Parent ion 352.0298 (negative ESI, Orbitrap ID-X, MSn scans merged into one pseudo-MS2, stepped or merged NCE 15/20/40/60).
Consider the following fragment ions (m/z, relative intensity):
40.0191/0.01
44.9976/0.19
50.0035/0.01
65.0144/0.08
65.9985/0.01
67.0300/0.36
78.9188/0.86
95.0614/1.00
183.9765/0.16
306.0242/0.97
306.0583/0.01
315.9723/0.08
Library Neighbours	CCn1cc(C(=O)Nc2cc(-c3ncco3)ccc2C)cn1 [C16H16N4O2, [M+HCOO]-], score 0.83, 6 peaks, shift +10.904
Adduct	[M+HCOO]-
Formula	C13H14BrN3O
Neutral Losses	CH2O2 (formic acid from the adduct) to 306.0242
Rdbe	8
Smiles	CCn1cc(C(=O)Nc2ccc(Br)c(C)c2)cn1
